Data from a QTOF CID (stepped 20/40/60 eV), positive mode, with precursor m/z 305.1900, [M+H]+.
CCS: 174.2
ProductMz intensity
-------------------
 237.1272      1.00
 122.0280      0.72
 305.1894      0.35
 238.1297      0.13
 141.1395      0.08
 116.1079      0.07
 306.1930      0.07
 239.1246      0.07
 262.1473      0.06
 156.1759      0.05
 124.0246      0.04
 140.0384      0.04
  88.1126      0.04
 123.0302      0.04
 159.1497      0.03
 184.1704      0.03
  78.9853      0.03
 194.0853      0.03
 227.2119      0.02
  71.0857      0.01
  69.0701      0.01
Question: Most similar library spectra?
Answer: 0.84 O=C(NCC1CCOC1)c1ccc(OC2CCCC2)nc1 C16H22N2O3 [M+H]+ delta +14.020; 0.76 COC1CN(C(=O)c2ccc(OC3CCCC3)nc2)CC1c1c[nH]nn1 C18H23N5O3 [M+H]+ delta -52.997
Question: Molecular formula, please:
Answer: C14H28N2O3S
Question: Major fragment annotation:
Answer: 237.1272 C9H21N2O3S+, 141.1395 C8H17N2+, 122.0280 C3H8NO2S+
Question: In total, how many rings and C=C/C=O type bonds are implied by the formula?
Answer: 2
Question: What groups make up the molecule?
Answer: amide; sulfonamide
Question: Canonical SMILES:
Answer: CC(C)CCN(C(=O)CN(C)S(C)(=O)=O)C1CCCC1
